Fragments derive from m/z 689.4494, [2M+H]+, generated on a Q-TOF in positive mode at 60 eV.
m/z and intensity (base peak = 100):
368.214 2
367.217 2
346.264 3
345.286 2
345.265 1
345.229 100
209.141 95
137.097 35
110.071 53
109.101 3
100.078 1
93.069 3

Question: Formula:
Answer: C19H28N4O2
Question: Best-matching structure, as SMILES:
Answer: COC1CC(c2nnc3n2CCC3)N(C(=O)C=C2CCC(C)CC2)C1
